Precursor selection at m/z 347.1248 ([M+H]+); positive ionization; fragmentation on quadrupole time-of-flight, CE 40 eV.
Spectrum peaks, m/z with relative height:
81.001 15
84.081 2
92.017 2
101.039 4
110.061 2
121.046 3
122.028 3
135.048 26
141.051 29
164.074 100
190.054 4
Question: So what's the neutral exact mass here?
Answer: 346.1163
Question: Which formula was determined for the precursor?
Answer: C15H21F2N2O3S+
Question: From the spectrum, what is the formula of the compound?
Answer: C15H20F2N2O3S
Question: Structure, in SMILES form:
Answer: CC1CN(C(=O)NC(C)c2cccc(F)c2F)CCS(=O)(=O)C1
